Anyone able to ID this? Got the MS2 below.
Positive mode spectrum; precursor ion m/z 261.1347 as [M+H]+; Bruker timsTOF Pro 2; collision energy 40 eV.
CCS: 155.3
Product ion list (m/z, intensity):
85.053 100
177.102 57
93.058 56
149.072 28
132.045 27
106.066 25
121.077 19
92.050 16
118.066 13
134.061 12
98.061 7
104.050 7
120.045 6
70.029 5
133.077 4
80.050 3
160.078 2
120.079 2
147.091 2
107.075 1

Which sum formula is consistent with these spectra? C13H16N4O2. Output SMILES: Cc1noc(C2COCCN2Cc2ccccn2)n1.
